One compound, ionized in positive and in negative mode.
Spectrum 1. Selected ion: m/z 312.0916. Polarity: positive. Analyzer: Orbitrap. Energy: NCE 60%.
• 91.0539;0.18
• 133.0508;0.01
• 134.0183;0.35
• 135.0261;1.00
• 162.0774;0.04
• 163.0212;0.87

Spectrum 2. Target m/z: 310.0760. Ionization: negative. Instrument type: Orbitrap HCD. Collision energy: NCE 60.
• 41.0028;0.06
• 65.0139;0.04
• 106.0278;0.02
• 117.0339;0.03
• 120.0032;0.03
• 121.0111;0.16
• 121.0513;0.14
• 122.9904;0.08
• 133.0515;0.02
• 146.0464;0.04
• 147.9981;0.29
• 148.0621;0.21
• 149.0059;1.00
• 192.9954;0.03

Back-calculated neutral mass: 311.0843 from 312.0916 as [M+H]+, 311.0833 from 310.0760 as [M-H]-.
1. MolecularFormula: C15H13N5OS
2. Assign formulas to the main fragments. from the [M+H]+ precursor, 163.0212 C9H7OS+, 162.0774 C7H8N5+, 135.0261 C8H7S+, 134.0183 C8H6S+
3. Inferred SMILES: c1nn(C)c2ncnc(NCc3cc(-c4ccoc4)cs3)c12
